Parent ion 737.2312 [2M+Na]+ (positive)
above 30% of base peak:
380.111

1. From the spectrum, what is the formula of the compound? C19H19NO6
2. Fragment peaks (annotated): 380.111 C19H19NNaO6+
3. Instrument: Bruker timsTOF Pro 2
4. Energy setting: 20 eV
5. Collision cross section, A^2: 265.8
